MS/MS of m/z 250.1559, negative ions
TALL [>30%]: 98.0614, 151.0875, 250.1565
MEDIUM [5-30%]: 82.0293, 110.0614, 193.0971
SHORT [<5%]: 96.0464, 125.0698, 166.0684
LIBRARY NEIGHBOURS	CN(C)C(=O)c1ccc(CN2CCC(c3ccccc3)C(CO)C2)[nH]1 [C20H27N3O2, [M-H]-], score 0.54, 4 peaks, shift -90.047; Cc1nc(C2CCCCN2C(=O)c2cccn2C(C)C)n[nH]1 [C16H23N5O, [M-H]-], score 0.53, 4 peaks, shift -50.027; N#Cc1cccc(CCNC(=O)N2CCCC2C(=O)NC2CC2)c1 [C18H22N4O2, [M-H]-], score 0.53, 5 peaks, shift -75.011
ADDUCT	[M-H]-
FORMULA	C13H21N3O2
FRAGMENTS	193.0971 C10H13N2O2-; 151.0875 C8H11N2O-; 110.0614 C6H8NO-; 98.0614 C5H8NO-; 96.0464 C5H6NO-; 82.0293 C4H4NO-
SMILES	O=C(CN(CC(=O)NC1CC1)C1CC1)NC1CC1
INSTRUMENT	Bruker timsTOF Pro 2
COLLISION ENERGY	stepped 20/40/60 eV
CCS	162.4
